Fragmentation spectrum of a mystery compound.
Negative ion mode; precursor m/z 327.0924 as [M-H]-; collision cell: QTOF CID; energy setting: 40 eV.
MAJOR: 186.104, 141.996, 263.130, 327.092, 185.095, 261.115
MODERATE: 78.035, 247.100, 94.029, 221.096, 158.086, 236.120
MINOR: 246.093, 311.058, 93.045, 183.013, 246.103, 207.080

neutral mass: 328.0994
precursor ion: C16H15N4O2S-
formula: C16H16N4O2S
rdbe: 11
groups: aniline nitrogen; sulfonamide; benzene ring; pyridine; imidazole
smiles: Cc1nc(-c2cccc(NS(=O)(=O)c3cccnc3)c2)[nH]c1C
